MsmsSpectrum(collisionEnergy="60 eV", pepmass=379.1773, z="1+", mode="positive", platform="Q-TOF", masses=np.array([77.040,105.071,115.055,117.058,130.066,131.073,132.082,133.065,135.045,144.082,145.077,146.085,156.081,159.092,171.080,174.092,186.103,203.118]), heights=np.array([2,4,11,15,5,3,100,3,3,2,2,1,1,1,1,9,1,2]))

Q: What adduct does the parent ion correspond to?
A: [M+H]+
Q: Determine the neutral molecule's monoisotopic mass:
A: 378.1692
Q: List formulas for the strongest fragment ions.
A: 174.092 C11H12NO+; 132.082 C9H10N+; 131.073 C9H9N+; 130.066 C9H8N+; 117.058 C8H7N+; 115.055 C9H7+; 105.071 C8H9+
Q: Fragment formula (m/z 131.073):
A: C9H9N+
Q: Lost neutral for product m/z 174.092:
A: C10H11N3O2
Q: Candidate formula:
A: C21H22N4O3
Q: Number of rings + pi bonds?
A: 13
Q: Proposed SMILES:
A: c1cc2c(c(NC(C)=O)c1)CCN(Cc1noc(-c3ccc(OC)cc3)n1)C2
